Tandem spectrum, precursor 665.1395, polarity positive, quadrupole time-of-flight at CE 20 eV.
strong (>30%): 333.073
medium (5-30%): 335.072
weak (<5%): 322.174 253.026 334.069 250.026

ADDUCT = [2M+H]+
FORMULA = C13H12ClF3N4O
PRECURSOR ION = C26H25Cl2F6N8O2+
